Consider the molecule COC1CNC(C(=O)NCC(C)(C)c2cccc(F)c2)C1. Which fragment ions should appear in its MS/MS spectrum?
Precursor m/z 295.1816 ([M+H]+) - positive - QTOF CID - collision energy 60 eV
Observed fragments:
peak_list = [
    (68.050,100,"C4H6N+"),
    (83.030,5),
    (100.076,39,"C5H10NO+"),
    (103.055,4),
    (109.046,90,"C7H6F+"),
    (123.061,3,"C8H8F+")
]
CCS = 170.7
